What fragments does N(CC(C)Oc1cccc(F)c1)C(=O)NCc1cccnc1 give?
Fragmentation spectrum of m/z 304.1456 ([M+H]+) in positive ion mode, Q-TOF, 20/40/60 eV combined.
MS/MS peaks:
79.042 (26, C5H5N+), 80.050 (57, C5H6N+), 92.050 (141), 93.058 (316, C6H7N+), 107.061 (246), 109.077 (47, C6H9N2+), 121.041 (39), 135.056 (999), 150.067 (37), 170.099 (96, C9H13FNO+), 192.114 (221), 304.146 (528, C16H19FN3O2+)
Collision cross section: 164.5
